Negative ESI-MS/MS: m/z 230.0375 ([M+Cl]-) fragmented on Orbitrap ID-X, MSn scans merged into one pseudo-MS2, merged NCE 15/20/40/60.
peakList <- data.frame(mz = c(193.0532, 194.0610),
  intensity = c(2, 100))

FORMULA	C13H9NO
PRECURSOR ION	C13H9ClNO-
FRAGMENTS	194.0610 C13H8NO-
CLASS	Organoheterocyclic compounds / Quinolines and derivatives
NP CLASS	Alkaloids; Anthranilic acid alkaloids; Acridone alkaloids
NAME	acridone
SMILES	O=c1c2ccccc2[nH]c2ccccc12
